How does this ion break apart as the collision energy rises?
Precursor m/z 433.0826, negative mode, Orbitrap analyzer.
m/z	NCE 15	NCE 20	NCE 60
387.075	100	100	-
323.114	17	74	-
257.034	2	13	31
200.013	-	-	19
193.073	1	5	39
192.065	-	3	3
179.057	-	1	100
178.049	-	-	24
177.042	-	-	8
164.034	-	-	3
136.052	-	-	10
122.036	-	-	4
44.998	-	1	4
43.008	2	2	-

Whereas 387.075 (C17H15N4O5S-) is the most intense fragment under gentle conditions, 179.057 (C7H7N4O2-) prevails under harsh ones.
adduct: [M+HCOO]-
fragments: 387.075 C17H15N4O5S-; 257.034 C8H9N4O4S-; 193.073 C8H9N4O2-; 179.057 C7H7N4O2-; 178.049 C7H6N4O2-
formula: C17H16N4O5S
smiles: C(#CCn1c(=O)n(C)c(=O)c2c1nc(S(C)(=O)=O)n2C)c1cccc(O)c1
